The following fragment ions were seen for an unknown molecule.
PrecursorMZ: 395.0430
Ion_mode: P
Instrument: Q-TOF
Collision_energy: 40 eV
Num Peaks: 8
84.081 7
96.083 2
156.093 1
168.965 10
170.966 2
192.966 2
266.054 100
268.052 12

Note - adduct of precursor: [M+H]+. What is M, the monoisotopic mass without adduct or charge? 394.0351. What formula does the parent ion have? C17H20BrN2O2S+. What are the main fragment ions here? 266.054 C13H17BrN+; 168.965 C7H6Br+; 84.081 C5H10N+. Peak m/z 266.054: C13H17BrN+. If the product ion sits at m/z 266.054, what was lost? C4H3NO2S. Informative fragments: 84.081 = tetrahydropyridinium (piperidine type). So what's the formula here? C17H19BrN2O2S. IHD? 9. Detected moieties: carboxylic acid, tertiary amine, benzene ring, piperidine, thiazole, aryl bromide. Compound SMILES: O=C(O)c1csc(CN2CCCCC2Cc2cccc(Br)c2)n1.
